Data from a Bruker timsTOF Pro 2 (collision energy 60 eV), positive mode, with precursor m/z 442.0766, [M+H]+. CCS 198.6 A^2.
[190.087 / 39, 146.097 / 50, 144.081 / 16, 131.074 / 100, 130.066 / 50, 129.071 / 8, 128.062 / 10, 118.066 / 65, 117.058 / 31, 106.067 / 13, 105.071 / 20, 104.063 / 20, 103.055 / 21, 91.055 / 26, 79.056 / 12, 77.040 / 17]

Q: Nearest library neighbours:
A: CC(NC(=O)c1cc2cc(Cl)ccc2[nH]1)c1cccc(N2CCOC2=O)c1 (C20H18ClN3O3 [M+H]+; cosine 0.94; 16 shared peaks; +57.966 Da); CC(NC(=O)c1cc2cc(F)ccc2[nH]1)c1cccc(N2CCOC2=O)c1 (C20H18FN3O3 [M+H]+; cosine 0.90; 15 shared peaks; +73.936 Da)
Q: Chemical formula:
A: C21H20BrN3O3
Q: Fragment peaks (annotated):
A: 190.087 C11H12NO2+, 146.097 C10H12N+, 131.074 C9H9N+, 130.066 C9H8N+, 118.066 C8H8N+, 117.058 C8H7N+, 103.055 C8H7+, 91.055 C7H7+
Q: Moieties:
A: amide; carbamate; benzene ring; indole; aryl bromide
Q: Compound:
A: 5-bromo-4-methyl-N-{1-[3-(2-oxo-1,3-oxazolidin-3-yl)phenyl]ethyl}-1H-indole-2-carboxamide
Q: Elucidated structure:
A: Cc1c(Br)ccc2[nH]c(C(=O)NC(C)c3cccc(N4CCOC4=O)c3)cc12
